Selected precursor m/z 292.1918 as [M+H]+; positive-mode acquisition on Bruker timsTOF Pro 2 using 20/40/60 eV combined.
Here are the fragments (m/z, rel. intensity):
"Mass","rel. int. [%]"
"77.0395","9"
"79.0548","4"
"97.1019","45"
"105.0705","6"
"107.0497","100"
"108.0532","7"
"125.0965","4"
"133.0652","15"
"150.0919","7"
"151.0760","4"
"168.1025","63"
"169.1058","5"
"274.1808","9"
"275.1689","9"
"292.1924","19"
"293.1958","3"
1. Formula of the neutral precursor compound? C17H25NO3
2. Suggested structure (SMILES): C1CCCCCC1C(=O)NC(CO)Cc1ccc(O)cc1
